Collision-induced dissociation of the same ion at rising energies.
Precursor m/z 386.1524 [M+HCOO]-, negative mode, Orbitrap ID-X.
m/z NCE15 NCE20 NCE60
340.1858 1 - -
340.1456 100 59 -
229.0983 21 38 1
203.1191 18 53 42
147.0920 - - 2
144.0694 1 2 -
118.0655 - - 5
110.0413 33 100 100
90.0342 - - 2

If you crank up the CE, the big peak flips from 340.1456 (C19H19FN3O2-) to 110.0413 (C6H5FN-).
1. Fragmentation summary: 340.1456 C19H19FN3O2-; 229.0983 C13H13N2O2-; 203.1191 C12H15N2O-; 110.0413 C6H5FN-
2. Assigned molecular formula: C19H20FN3O2
3. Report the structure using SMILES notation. c12ccc(NC(=O)Nc3ccccc3F)cc1CN(C(=O)CC)CC2
